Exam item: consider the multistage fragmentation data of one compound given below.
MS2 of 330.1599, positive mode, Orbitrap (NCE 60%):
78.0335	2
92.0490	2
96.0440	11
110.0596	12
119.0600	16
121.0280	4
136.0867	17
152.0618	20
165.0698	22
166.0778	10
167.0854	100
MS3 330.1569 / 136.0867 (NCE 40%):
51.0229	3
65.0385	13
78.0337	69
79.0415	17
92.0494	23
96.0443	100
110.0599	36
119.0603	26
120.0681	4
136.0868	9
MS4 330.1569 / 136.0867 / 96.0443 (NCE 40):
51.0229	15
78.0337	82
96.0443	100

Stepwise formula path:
C21H20N3O+, minus C14H10O gives C7H10N3+
Adduct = [M+H]+
Formula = C21H19N3O
Smiles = CC(=NNC(=O)C(c1ccccc1)c1ccccc1)c1ccccn1
